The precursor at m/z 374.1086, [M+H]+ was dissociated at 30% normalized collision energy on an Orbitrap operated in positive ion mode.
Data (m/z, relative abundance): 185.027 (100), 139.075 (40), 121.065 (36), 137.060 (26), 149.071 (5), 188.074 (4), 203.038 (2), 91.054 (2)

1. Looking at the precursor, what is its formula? C16H24NO5S2+
2. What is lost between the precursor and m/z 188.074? C8H10O3S
3. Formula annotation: C16H23NO5S2
4. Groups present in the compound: methoxy; sulfonamide; benzene ring; piperidine
5. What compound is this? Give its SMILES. COc1ccc(S(=O)(=O)N2CCCC3(CCS(=O)(=O)C3)C2)c(C)c1
